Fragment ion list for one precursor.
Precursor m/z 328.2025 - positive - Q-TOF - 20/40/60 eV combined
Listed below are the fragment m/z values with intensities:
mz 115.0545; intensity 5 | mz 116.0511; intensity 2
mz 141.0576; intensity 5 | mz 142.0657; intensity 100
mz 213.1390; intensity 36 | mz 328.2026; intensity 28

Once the [M+H]+ adduct is accounted for, M = 328.2025 - 1.0073 = 327.1952 Da.
Searched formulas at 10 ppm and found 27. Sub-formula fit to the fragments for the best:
C19H25N3O2 +1.7 ppm, 98%
C9H23F2N9O2 +2.9 ppm, 93%
C15H21N9 +9.9 ppm, 98%
Candidates C19H25N3O2 and C15H21N9 explain the spectrum equally; C19H25N3O2 is correct (+1.7 ppm, RDBE 9).
Interpretation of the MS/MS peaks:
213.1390 C14H17N2+, loss of C5H9NO2
142.0657 C10H8N+, loss of C9H18N2O2
141.0576 C10H7N+, loss of C9H19N2O2
Annotated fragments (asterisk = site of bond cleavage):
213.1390 *C(NCc1cccc2cccnc12)C(C)C
142.0657 *Cc1cccc2cccnc12
141.0576 *Cc1cccc2cccnc12
We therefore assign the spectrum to CC(C)C(NCc1cccc2cccnc12)C(=O)N1CCOCC1, a compound of formula C19H25N3O2.
